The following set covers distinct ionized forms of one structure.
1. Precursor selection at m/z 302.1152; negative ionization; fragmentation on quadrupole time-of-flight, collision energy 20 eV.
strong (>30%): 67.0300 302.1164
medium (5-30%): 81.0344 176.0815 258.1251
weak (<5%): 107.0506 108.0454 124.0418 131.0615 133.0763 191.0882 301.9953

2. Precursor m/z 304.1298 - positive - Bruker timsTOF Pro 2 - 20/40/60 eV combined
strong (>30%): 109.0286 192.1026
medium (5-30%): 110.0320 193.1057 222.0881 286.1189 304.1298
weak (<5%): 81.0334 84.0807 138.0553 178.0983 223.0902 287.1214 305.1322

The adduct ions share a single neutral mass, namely 303.1225 from 302.1152 as [M-H]-, 303.1225 from 304.1298 as [M+H]+.
Proposed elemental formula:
C15H17N3O4
Note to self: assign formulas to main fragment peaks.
from the [M-H]- precursor, 258.1251 C14H16N3O2-, 176.0815 C9H10N3O-, 81.0344 C5H5O-, 67.0300 C3H3N2-
Putative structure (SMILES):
c1(C)ccoc1C(=O)N1CCCC(n2cc(C(=O)O)cn2)C1
